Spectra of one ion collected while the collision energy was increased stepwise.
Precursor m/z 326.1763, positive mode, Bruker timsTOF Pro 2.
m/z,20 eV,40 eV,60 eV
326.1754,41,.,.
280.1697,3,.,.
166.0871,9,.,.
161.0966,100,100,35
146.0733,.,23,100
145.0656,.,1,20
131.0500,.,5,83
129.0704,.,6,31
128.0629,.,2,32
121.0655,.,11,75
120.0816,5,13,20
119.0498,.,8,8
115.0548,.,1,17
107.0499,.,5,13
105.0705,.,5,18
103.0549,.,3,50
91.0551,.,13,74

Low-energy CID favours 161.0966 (C11H13O+), whereas high-energy CID favours 146.0733 (C10H10O+).
Adduct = [M+H]+
Fragments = 161.0966 C11H13O+, 146.0733 C10H10O+, 145.0656 C10H9O+, 131.0500 C9H7O+, 129.0704 C10H9+, 128.0629 C10H8+, 121.0655 C8H9O+, 120.0816 C8H10N+
Formula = C20H23NO3
Smiles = COc1ccc2c(c1)CC(NC(Cc1ccccc1)C(=O)O)CC2
